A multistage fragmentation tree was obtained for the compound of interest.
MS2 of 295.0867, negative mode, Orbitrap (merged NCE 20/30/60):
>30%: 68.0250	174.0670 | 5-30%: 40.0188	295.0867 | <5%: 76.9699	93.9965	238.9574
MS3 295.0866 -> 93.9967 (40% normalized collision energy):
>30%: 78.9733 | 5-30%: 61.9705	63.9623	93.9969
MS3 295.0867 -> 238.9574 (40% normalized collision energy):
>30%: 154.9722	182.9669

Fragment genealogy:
C12H15N4O3S- -(C11H11N3O)-> CH4NO2S-
- What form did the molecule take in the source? [M-H]-
- Chemical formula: C12H16N4O3S
- SMILES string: CS(=O)(=O)NCCn1cc(C(O)c2ccccc2)nn1
